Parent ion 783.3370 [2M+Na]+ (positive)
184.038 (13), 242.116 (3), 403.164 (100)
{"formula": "C22H24N2O4", "fragments": "242.116 C15H16NO2+, 184.038 C9H7NNaO2+", "smiles": "O=C(OCc1cccc(C(=O)N2CCCCC2)c1)c1cc2c([nH]c1=O)CCC2", "instrument": "Bruker timsTOF Pro 2", "collision_energy": "stepped 20/40/60 eV", "ccs": "288.4"}
